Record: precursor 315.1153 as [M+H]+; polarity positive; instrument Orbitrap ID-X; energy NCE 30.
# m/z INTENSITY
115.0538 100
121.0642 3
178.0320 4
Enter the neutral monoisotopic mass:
314.1089
Molecular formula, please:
C17H18N2O2S
Structure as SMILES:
NS(=O)(=O)c1ccc(CCNCC#Cc2ccccc2)cc1
Name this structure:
4-{2-[(3-phenyl-2-propynyl)amino]ethyl}benzenesulfonamide
